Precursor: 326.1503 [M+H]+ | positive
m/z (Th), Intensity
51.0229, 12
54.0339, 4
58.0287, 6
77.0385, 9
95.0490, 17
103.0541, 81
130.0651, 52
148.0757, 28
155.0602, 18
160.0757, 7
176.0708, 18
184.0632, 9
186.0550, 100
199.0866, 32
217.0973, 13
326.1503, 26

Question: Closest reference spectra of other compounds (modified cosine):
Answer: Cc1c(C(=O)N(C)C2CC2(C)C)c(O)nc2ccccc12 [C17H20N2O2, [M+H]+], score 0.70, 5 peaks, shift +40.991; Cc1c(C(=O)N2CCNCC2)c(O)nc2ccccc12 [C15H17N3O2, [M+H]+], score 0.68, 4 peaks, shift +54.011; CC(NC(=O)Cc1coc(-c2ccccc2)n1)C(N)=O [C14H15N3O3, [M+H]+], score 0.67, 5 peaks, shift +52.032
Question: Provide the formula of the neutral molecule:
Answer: C18H19N3O3
Question: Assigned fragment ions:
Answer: 199.0866 C12H11N2O+; 186.0550 C11H8NO2+; 155.0602 C10H7N2+; 130.0651 C9H8N+; 95.0490 C6H7O+
Question: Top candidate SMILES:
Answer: CCc1nocc1CN(C)C(=O)c1ccc2c(C)cc(=O)[nH]c2c1
Question: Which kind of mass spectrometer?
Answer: Orbitrap ID-X, MSn scans merged into one pseudo-MS2
Question: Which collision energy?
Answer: merged NCE 20/30/40/60
